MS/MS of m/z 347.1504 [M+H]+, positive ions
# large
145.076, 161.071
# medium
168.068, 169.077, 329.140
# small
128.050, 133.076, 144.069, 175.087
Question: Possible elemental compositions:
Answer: C20H18N4O2 (+0.4 ppm), C14H24Cl2N6 (-2.4 ppm), C19H22O6 (+4.3 ppm), C9H24Cl2N8O2 (+9.2 ppm), C17H22N4O2S (-9.3 ppm); 69 CHNOPSFCl formulas within 10 ppm
Question: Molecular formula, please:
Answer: C20H18N4O2
Question: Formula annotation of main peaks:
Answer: 329.140 C20H17N4O+, 169.077 C11H9N2+, 168.068 C11H8N2+, 161.071 C9H9N2O+, 145.076 C9H9N2+
Question: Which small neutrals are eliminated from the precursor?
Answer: H2O (water) to 329.140
Question: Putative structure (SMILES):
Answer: Cc1[nH]c(=O)c(C#N)c(C)c1CCC(=O)Nc1cccc2cccnc12
Question: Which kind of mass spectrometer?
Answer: Bruker timsTOF Pro 2
Question: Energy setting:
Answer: 40 eV
Question: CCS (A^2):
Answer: 174.3
